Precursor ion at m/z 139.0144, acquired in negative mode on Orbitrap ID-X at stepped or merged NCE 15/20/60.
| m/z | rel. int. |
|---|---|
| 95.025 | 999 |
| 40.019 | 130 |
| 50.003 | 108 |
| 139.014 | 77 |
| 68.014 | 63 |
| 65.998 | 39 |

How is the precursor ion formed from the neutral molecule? [M-H]-. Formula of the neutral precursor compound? C5H4N2O3. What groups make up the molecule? carboxylic acid. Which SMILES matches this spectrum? C(=O)(O)c1n[nH]ccc1=O.
